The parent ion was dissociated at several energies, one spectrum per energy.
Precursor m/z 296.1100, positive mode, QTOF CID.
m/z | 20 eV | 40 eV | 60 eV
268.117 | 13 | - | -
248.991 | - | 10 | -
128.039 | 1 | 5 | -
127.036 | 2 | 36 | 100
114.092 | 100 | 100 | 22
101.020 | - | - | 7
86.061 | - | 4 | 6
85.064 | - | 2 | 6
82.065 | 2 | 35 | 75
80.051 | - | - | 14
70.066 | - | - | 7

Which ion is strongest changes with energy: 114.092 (C6H12NO+) at the low end, 127.036 (C7H5F2+) at the high end.
adduct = [M+H-NH3]+
fragments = 268.117 C14H16F2NO2+; 127.036 C7H5F2+; 114.092 C6H12NO+; 82.065 C5H8N+
formula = C15H18F2N2O3
smiles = C1CCC(COC)(C(N)=O)N1C(=O)Cc1ccc(F)cc1F
